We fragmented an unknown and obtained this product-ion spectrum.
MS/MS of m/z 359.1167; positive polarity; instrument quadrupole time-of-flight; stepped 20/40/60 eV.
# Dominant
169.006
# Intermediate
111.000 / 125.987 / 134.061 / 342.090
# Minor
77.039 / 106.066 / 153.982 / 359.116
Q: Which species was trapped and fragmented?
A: [M+H]+
Q: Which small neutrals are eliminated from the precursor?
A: H3N (ammonia) to 342.090
Q: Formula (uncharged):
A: C19H19ClN2O3
Q: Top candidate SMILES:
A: COc1cc(Cl)ccc1C(=O)N(Cc1cccc(C(N)=O)c1)C1CC1
